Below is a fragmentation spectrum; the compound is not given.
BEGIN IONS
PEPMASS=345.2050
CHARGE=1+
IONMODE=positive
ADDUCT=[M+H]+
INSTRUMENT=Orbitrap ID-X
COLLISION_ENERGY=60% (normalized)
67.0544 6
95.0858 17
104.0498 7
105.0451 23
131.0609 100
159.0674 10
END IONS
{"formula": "C17H24N6O2", "groups": "methoxy; urea; pyridine", "smiles": "COCCC1(NC(=O)NCc2nc(-c3ccccn3)n[nH]2)CCCC1"}
